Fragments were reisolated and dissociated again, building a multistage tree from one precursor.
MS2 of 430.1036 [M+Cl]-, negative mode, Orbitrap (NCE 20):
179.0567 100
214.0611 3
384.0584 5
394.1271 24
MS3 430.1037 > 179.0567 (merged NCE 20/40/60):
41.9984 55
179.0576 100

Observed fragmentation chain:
C18H17ClN7O4- -(C11H10ClN3O2)-> C7H7N4O2-
1. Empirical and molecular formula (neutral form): C18H17N7O4
2. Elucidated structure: C(NC(=O)c1ccc(-n2cc[nH]c2=O)cc1)C1(c2nccn2C)NC(=O)NC1=O
